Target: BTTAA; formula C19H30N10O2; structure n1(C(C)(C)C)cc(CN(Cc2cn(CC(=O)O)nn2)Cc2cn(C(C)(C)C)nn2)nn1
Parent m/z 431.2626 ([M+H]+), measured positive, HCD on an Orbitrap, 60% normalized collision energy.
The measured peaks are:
m/z = 54.0337; 55.0177; 56.0493; 57.0698; 80.0493; 83.0601; 95.0728; 107.0602
Height = 64; 45; 50; 100; 33; 39; 27; 56
ion = -; -; -; C4H9+; -; -; -; C6H7N2+
